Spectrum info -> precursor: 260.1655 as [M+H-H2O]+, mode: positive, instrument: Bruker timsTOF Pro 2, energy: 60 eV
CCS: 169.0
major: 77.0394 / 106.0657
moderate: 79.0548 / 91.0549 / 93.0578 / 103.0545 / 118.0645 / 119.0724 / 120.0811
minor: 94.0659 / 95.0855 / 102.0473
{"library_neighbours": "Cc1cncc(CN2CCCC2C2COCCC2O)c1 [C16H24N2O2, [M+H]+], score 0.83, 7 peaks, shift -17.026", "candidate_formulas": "C13H24FNO4 (-0.5 ppm), C16H23NO3 (+3.6 ppm), C9H20FN7O2 (+9.2 ppm); 10 CHNOPSFCl formulas within 10 ppm", "formula": "C16H23NO3", "fragments": "120.0811 C8H10N+; 119.0724 C8H9N+; 118.0645 C8H8N+; 106.0657 C7H8N+; 103.0545 C8H7+; 91.0549 C7H7+; 79.0548 C6H7+; 77.0394 C6H5+", "smiles": "O=C(CC1(O)CCCCC1)Nc1ccc(CCO)cc1"}
